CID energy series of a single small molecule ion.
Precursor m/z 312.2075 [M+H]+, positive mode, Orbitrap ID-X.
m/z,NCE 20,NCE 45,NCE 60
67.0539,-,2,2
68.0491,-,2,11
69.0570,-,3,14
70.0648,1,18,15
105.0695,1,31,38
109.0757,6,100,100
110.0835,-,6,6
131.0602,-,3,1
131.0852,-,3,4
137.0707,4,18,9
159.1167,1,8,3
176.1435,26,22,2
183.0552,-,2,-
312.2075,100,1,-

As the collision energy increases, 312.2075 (C19H26N3O+) gives way to 109.0757 (C6H9N2+) as the dominant ion.
1. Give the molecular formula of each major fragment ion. 176.1435 C12H18N+; 137.0707 C7H9N2O+; 109.0757 C6H9N2+; 105.0695 C8H9+; 70.0648 C4H8N+; 69.0570 C4H7N+; 68.0491 C4H6N+
2. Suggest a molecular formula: C19H25N3O
3. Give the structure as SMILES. c1(CC2CCCN2C(=O)Cc2c(C)n[nH]c2C)ccccc1C
